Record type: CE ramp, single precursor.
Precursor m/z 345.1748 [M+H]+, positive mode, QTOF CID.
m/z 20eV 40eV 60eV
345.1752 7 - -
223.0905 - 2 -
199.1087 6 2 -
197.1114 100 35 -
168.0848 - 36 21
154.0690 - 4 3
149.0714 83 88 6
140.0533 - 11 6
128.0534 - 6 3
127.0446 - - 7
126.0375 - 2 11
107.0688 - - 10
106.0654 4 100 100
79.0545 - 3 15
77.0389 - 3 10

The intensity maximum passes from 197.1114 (C10H17N2S+) at low energy to 106.0654 (C7H8N+) at high energy.
Main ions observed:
197.1114 C10H17N2S+, 168.0848 C9H14NS+, 149.0714 C8H9N2O+, 140.0533 C7H10NS+, 126.0375 C6H8NS+, 106.0654 C7H8N+, 77.0389 C6H5+
Elemental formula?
C18H24N4OS
Elucidated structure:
CCc1csc(C2CCCN(C(=O)NCc3ncccc3C)C2)n1
